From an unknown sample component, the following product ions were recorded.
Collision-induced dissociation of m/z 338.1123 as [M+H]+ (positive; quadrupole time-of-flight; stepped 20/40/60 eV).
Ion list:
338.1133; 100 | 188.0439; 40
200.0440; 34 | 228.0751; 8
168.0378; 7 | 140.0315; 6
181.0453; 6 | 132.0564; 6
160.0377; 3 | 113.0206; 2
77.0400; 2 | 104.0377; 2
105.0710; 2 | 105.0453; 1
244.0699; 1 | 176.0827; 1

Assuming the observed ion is [M+H]+, M is 338.1123 - 1.0073 = 337.1050 Da.
For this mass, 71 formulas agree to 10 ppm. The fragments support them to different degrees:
C12H16N7O3P -0.6 ppm, 100%
C11H12FN9O3 +0.9 ppm, 100%
C13H16ClN7O2 -1.1 ppm, 100%
C16H14F3N3O2 +3.6 ppm, 100%
C14H11N9O2 +4.3 ppm, 100%
Coverage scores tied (C16H14F3N3O2, C14H11N9O2); formula set to C16H14F3N3O2 (+3.6 ppm, RDBE 10).
Fragment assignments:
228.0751 C10H9F3N3+, loss of C6H6O2
200.0440 C8H5F3N3+, loss of C8H10O2
188.0439 C7H5F3N3+, loss of C9H10O2
Explained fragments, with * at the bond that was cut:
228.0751 *CC(*)Cn1nc(C(F)(F)F)c2cnccc21
200.0440 *Cn1nc(C(F)(F)F)c2cnccc21
188.0439 *n1nc(C(F)(F)F)c2cnccc21
The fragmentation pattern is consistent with OC(COc1ccccc1)Cn1nc(C(F)(F)F)c2cnccc21, formula C16H14F3N3O2.
